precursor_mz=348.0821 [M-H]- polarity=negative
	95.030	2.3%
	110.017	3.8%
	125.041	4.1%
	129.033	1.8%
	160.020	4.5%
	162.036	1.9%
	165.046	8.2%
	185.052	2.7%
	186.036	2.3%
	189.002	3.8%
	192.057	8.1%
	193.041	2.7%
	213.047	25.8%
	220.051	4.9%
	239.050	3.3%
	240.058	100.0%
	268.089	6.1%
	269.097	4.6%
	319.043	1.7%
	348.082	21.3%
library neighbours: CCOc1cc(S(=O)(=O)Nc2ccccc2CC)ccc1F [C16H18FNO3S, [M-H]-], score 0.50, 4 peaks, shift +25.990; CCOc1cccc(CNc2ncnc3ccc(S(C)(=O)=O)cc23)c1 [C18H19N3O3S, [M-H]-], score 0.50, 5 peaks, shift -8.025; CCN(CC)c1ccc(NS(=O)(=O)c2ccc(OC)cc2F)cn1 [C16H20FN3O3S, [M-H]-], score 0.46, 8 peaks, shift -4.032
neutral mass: 349.0896
candidate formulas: C9H24N3O5PS2 (-0.4 ppm), C16H16FN3O3S (-0.8 ppm), C8H18ClF2N7O2S (-1.6 ppm); 51 CHNOPSFCl formulas within 5 ppm
formula: C16H16FN3O3S
smiles: CCn1cnc2cc(NS(=O)(=O)c3ccc(OC)c(F)c3)ccc21
instrument: Orbitrap ID-X, MSn scans merged into one pseudo-MS2
collision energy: merged NCE 20/40/45/60
